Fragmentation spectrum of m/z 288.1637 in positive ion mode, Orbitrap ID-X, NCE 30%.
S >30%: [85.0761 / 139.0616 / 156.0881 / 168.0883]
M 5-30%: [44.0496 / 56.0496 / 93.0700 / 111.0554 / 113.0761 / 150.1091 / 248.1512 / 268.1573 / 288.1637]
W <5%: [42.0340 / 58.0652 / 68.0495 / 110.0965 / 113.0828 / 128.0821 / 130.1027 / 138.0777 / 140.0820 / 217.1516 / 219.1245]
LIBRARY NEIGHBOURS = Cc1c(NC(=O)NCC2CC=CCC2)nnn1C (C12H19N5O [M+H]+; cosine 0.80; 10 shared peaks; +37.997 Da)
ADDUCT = [M+H]+
NEUTRAL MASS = 287.1558
FORMULA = C12H19F2N5O
SMILES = Cc1c(NC(=O)NCC2CCCCC2(F)F)nnn1C
